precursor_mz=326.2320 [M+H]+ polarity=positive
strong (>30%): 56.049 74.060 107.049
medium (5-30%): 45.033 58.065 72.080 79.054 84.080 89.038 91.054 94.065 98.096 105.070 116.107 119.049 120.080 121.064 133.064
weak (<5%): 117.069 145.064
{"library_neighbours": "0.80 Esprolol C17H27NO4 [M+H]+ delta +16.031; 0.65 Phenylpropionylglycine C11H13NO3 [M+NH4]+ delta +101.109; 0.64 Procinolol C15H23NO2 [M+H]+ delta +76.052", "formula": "C18H31NO4", "fragments": "107.049 C7H7O+, 74.060 C3H8NO+, 72.080 C4H10N+, 56.049 C3H6N+, 45.033 C2H5O+", "groups": "alcohol; secondary amine; benzene ring", "smiles": "CC(C)NCC(O)COc1ccc(COCCOC(C)C)cc1", "name": "Bisoprolol", "instrument": "Orbitrap ID-X", "collision_energy": "NCE 60"}
